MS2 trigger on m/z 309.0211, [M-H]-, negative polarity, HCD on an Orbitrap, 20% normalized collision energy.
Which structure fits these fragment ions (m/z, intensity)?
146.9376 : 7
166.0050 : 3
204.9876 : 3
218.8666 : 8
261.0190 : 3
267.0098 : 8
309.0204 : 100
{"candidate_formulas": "C14H8F2O6 (-1.7 ppm), C12H11ClN4O2S (-2.4 ppm), C13H12ClN2O3P (+3.1 ppm), C10H5ClF2N8 (-3.2 ppm); 45 CHNOPSFCl formulas within 5 ppm", "formula": "C12H11ClN4O2S", "smiles": "CSc1nc(=O)c(-c2cc(Cl)ccc2NC(C)=O)n[nH]1"}
